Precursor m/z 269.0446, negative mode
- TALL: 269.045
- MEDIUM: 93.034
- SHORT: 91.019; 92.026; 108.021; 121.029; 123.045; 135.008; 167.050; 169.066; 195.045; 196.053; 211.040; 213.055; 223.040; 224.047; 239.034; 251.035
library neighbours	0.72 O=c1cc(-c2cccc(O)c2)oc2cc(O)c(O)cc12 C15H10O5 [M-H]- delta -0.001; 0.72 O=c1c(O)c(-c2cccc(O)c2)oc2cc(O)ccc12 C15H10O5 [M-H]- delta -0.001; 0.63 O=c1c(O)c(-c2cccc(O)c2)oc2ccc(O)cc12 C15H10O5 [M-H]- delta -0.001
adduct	[M-H]-
candidate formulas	C16H11FOS (+1.5 ppm), C9H19O3PS2 (+2.0 ppm), C9H3FN10 (-2.7 ppm), C15H10O5 (-3.5 ppm); 18 CHNOPSFCl formulas within 5 ppm
formula	C15H10O5
class	Flavonoids / Flavones
name	3,7,4'-Trihydroxyflavone
smiles	O=c1c(O)c(-c2ccc(O)cc2)oc2cc(O)ccc12
reported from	Pterocarpus marsupium, Dorycnium pentaphyllum, Baptisia simplicifolia and others
instrument	Orbitrap ID-X
collision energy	NCE 20/45/60 merged
